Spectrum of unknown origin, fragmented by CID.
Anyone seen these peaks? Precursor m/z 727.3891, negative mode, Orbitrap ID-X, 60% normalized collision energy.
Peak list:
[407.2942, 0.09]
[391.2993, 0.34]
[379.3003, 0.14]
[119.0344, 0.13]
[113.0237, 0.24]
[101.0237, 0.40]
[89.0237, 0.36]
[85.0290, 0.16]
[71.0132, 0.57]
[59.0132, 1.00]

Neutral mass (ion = [M+HCOO]-): 727.3891 - 44.9982 = 682.3909 Da.
Got 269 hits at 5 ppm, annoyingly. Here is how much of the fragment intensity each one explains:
C36H61Cl2N4O2P 0.0 ppm, 100%
C33H58N6O5S2 -0.2 ppm, 100%
C38H52F2N4O5 +0.5 ppm, 100%
C25H51F5N10O6 -0.6 ppm, 100%
C36H58O12 -2.8 ppm, 100%
Result: C36H58O12 (-2.8 ppm, RDBE 8). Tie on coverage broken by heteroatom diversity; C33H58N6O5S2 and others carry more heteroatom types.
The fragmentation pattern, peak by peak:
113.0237 C5H5O3-, loss of C32H54O11; hexuronic-acid or hexose ring fragment
101.0237 C4H5O3-, loss of C33H54O11
89.0237 C3H5O3-, loss of C34H54O11
71.0132 C3H3O2-, loss of C34H56O12
59.0132 C2H3O2-, loss of C35H56O12; acetate or sugar cross-ring ion
Which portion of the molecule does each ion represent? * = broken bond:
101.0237 *C(O)C(O)C(*)CO
So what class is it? Lipids and lipid-like molecules > Steroids and steroid derivatives
Candidate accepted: CC1(C)CCC2(C(=O)O)C(O)CC3(C)C(=CCC4C5(C)CC(O)C(OC6OC(CO)C(O)C(O)C6O)C(CO)(CO)C5CCC43C)C2C1, C36H58O12.
